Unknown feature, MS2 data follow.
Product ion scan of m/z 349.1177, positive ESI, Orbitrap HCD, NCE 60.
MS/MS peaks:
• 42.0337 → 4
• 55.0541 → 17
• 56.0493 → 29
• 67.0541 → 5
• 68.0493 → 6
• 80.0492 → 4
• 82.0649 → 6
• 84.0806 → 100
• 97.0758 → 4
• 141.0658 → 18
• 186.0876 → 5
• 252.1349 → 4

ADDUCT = [M+H]+
FORMULA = C12H20N4O6S
SMILES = O=C(NC1CCNCC1)C1CCC2CN1C(=O)N2OS(=O)(=O)O
NAME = Relebactam
